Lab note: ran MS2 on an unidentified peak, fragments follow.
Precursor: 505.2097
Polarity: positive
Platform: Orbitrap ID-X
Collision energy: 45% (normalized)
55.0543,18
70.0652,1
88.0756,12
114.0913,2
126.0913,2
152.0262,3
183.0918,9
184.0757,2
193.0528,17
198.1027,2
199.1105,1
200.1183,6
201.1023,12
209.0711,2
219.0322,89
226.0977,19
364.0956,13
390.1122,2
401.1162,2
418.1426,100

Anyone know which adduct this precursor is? [M+H]+
Suggest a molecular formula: C27H29ClN6O2
Suggested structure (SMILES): Cc1c(C(=O)Nc2ccc(N3CCC(N4CCOCC4)CC3)c(C#N)c2)cnn1-c1ccc(Cl)cc1
